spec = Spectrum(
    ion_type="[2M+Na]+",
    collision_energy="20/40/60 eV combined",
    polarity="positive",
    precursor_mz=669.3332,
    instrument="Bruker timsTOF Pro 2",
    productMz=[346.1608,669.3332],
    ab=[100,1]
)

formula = C15H24F3NO3
precursor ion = C30H48F6N2NaO6+
